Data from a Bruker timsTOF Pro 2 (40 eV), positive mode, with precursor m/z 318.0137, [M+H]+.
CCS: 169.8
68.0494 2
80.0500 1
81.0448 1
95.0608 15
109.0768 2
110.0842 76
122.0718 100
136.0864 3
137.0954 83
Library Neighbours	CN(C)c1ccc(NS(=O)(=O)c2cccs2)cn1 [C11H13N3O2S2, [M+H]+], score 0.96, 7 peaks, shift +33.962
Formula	C11H12ClN3O2S2
Smiles	c1(Cl)ccc(S(=O)(=O)Nc2ccc(N(C)C)nc2)s1
